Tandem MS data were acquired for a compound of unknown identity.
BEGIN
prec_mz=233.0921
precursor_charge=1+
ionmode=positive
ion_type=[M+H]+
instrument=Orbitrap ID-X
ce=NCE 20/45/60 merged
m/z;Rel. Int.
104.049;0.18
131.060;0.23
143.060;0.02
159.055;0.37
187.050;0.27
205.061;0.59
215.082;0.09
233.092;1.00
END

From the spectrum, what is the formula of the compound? C12H12N2O3
Compound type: Organoheterocyclic compounds > Diazanaphthalenes > Naphthyridines
Which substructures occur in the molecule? carboxylic acid; pyridine
Give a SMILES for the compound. CCn1cc(C(=O)O)c(=O)c2ccc(C)nc21
What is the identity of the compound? nalidixic acid
What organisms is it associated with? Phaseolus vulgaris
